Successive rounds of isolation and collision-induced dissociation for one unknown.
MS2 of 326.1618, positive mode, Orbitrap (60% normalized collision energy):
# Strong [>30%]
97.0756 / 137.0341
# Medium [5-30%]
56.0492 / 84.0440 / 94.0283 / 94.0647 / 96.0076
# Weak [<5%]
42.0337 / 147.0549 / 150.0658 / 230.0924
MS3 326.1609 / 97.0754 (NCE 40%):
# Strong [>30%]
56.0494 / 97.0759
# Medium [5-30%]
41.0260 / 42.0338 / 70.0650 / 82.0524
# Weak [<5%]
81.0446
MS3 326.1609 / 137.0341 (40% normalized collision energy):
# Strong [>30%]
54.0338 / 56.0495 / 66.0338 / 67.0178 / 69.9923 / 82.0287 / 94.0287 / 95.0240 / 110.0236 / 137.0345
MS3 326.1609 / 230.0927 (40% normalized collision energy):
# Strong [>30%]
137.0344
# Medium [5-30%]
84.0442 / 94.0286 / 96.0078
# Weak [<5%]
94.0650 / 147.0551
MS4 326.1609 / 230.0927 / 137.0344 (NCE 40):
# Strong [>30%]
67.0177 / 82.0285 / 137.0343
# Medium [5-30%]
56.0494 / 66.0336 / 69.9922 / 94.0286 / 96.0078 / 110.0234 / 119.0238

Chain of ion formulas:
C17H20N5O2+, minus C12H11N3O2 gives C5H9N2+
C17H20N5O2+, minus C11H15N3 gives C6H5N2O2+
C17H20N5O2+, minus C5H8N2 gives C12H12N3O2+, minus C6H7N gives C6H5N2O2+
- Note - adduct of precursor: [M+H]+
- Which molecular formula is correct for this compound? C17H19N5O2
- Putative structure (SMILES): c1(NC(=O)C2=C(C)NC(=O)NC2c2cn(C)nc2C)ccccc1
